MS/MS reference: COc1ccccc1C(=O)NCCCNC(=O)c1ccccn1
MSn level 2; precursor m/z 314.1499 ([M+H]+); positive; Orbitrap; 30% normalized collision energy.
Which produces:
+++ (above 30% of base peak) | 135.0439 [C8H7O2+]
++ (5-30%) | 163.0864 [C9H11N2O+],192.1017 [C11H14NO2+]
+ (below 5%) | 162.1025 [C9H12N3+]
